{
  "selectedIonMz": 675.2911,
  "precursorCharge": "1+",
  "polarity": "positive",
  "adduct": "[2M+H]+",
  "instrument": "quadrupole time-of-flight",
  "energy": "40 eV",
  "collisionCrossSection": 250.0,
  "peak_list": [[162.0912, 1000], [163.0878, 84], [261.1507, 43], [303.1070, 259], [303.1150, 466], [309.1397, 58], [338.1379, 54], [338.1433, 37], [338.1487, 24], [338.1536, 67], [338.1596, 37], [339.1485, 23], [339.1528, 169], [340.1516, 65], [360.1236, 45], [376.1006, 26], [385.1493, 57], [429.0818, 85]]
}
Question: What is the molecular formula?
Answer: C19H19N3O3
Question: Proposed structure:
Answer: CC(Nc1ccc2c(c1)COC2)C(=O)N1CC(=O)Nc2ccccc21
